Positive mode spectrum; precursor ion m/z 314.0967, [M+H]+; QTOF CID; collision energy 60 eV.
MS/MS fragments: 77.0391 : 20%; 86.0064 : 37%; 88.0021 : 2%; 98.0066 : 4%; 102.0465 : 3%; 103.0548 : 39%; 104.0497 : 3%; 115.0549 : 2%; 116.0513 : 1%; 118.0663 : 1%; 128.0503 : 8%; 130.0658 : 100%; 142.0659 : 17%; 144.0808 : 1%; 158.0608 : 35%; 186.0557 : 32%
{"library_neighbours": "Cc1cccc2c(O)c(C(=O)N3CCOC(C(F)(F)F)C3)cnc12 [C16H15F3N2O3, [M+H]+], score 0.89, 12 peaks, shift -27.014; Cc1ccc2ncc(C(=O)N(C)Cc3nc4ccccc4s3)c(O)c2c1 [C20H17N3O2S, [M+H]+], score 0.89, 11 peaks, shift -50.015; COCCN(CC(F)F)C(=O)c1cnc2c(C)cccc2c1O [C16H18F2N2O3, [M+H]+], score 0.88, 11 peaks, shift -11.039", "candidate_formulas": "C14H20NO3PS (-2.3 ppm), C16H15N3O2S (+3.0 ppm), C8H19N5O4S2 (+5.0 ppm), C12H21ClFNO3S (-6.5 ppm), C10H17ClF5NO2 (+8.4 ppm); 52 CHNOPSFCl formulas within 10 ppm", "formula": "C16H15N3O2S", "fragments": "186.0557 C11H8NO2+; 158.0608 C10H8NO+; 130.0658 C9H8N+; 86.0064 C3H4NS+; 77.0391 C6H5+", "smiles": "Cc1cccc2c(O)c(C(=O)N(C)Cc3nccs3)cnc12", "name": "4-hydroxy-N,8-dimethyl-N-[(1,3-thiazol-2-yl)methyl]quinoline-3-carboxamide"}
